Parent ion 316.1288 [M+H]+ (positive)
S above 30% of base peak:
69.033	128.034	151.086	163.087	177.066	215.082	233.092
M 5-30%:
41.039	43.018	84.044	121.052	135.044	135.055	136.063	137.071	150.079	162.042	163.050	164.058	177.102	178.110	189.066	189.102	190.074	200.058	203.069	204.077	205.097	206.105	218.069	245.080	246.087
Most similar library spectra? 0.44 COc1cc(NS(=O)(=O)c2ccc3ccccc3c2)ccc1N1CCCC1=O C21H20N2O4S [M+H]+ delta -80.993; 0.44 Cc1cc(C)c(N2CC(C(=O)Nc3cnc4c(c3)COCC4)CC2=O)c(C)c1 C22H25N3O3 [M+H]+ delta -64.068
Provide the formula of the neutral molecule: C16H17N3O4
Best-matching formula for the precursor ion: C16H18N3O4+
Annotated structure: c1(C(=O)Nc2ccc(N3CCCC3=O)c(OC)c2)cc(C)on1
Which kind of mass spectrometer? Orbitrap ID-X
Which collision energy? NCE 60%
